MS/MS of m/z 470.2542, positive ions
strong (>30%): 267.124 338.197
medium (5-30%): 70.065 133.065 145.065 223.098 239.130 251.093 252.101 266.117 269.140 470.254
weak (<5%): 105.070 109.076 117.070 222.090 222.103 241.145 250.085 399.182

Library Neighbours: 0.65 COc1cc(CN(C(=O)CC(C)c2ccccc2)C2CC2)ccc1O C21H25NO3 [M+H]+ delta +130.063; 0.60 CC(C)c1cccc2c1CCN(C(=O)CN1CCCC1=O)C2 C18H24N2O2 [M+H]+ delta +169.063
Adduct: [M+H]+
Formula: C28H31N5O2
Smiles: CC1(C)C(=O)N(C2CCc3c(O)cccc32)c2nc(Nc3cccc(CN4CCCC4)c3)ncc21
Instrument: Orbitrap ID-X, MSn scans merged into one pseudo-MS2
Collision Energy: merged NCE 20/30/40/60
